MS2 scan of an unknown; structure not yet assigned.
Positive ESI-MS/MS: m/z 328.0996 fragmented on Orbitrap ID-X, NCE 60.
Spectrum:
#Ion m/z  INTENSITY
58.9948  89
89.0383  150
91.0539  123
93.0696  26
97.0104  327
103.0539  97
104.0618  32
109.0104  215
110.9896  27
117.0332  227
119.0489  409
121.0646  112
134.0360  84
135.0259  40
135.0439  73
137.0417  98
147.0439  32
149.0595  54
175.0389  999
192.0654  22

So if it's [M+H]+, the molecule itself is 328.0996 - 1.0073 = 327.0923 Da.
Accurate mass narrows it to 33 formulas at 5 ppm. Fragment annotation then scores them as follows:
C8H15F2N7O3S -0.6 ppm, 93%
C18H17NO3S -1.8 ppm, 100%
C11H14FN7O2S +2.9 ppm, 100%
Candidate C18H17NO3S preferred (-1.8 ppm, RDBE 11); candidates such as C11H14FN7O2S achieve the same coverage only with more heteroatom kinds.
Annotated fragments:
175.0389 C10H7O3+, loss of C8H11NS
119.0489 C8H7O+, loss of C10H11NO2S
117.0332 C8H5O+, loss of C10H13NO2S
109.0104 C6H5S+, loss of C12H13NO3
97.0104 C5H5S+, loss of C13H13NO3
91.0539 C7H7+, loss of C11H11NO3S
89.0383 C7H5+, loss of C11H13NO3S
Bond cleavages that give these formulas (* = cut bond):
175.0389 *C(=O)c1cc2cccc(OC)c2o1
119.0489 *c1cc2cccc(*)c2o1
117.0332 *c1cc2cccc(*)c2o1
Assigned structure COc1cccc2cc(C(=O)NCC3(c4ccsc4)CC3)oc12; molecular formula C18H17NO3S.
A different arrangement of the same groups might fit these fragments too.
